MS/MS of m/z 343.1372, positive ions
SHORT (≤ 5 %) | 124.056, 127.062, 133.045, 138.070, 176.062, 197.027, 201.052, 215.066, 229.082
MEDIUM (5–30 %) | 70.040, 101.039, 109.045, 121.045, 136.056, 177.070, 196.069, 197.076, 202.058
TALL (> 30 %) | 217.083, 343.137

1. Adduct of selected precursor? [M+H]+
2. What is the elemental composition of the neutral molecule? C18H16F2N4O
3. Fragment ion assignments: 217.083 C14H11F2+, 197.076 C14H10F+, 121.045 C8H6F+
4. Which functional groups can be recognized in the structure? amide; benzene ring; aryl fluoride
5. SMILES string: N(C(=O)Cn1cncn1)C(Cc1cccc(F)c1)c1cccc(F)c1
6. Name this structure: N-[1,2-bis(3-fluorophenyl)ethyl]-2-(1H-1,2,4-triazol-1-yl)acetamide
7. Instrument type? Bruker timsTOF Pro 2
8. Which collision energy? stepped 20/40/60 eV
9. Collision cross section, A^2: 183.4
